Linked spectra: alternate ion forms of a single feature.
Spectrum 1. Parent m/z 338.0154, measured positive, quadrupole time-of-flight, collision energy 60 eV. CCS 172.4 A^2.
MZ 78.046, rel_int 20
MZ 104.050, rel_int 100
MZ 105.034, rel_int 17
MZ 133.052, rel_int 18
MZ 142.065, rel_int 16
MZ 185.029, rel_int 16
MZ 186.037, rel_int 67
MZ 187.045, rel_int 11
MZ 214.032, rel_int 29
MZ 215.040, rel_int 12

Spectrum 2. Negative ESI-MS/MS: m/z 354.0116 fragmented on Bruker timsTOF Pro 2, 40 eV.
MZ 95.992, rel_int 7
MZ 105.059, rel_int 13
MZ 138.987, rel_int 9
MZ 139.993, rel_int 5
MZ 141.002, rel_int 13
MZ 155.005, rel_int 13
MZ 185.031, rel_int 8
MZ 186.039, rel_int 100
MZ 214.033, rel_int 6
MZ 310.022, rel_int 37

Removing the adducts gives 355.0187 from 338.0154 as [M+H-H2O]+; 355.0189 from 354.0116 as [M-H]-.
formula	C14H13NO6S2
fragments	from the [M+H-H2O]+ precursor, 133.052 C8H7NO+, 105.034 C7H5O+, 104.050 C7H6N+, 78.046 C6H6+
smiles	COC(=O)c1cc(S(=O)(=O)Nc2ccc(C)cc2C(=O)O)cs1
name	2-[5-(methoxycarbonyl)thiophene-3-sulfonamido]-5-methylbenzoic acid
